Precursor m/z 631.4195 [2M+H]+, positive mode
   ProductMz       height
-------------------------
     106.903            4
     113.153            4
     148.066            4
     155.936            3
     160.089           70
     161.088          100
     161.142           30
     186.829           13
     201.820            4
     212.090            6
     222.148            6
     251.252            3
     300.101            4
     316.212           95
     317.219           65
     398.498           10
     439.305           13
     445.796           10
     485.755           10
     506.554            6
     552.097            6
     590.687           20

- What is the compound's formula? C17H25N5O
- Proposed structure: Cc1nn(C)c2ncc(CNCC3CN(C4CC4)CCO3)cc12
- Instrument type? Bruker timsTOF Pro 2
- Energy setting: 40 eV
- CCS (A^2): 257.3
